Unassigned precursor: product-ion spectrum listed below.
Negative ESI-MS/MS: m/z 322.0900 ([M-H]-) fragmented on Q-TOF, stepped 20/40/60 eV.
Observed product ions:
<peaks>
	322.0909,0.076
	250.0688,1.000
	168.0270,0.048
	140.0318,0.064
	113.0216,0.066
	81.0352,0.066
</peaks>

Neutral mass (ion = [M-H]-): 322.0900 + 1.0073 = 323.0973 Da.
58 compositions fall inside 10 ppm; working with C16H15F2NO4 (+1.1 ppm; RDBE 9).
My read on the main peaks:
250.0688 C13H10F2NO2-, loss of C3H4O2
168.0270 C8H4F2NO-, loss of C8H10O3
140.0318 C7H4F2N-, loss of C9H10O4
113.0216 C6H3F2-, loss of C10H11NO4
Bond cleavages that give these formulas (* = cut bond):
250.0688 *N(Cc1ccc(F)c(F)c1)C(=O)c1coc(C)c1
168.0270 *C(=O)N(*)Cc1ccc(F)c(F)c1
140.0318 *N(*)Cc1ccc(F)c(F)c1
113.0216 *c1ccc(F)c(F)c1
We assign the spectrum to 3-{N-[(3,4-difluorophenyl)methyl]-1-(5-methylfuran-3-yl)formamido}propanoic acid, formula C16H15F2NO4, SMILES Cc1cc(C(=O)N(CCC(=O)O)Cc2ccc(F)c(F)c2)co1.
